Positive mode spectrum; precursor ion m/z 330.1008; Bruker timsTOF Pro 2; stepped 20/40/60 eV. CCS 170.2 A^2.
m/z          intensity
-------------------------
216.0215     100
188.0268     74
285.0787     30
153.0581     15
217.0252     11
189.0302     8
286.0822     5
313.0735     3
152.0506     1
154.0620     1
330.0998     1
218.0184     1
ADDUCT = [M+H]+
NEUTRAL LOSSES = CH3NO (formamide (or NH3 + CO)) to 285.0787
FORMULA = C17H16ClN3O2
RDBE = 11
GROUPS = amide, benzene ring, pyridine, pyrrolidine, aryl chloride
SMILES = NC(=O)C1CCCN1C(=O)c1cc(-c2ccccn2)ccc1Cl
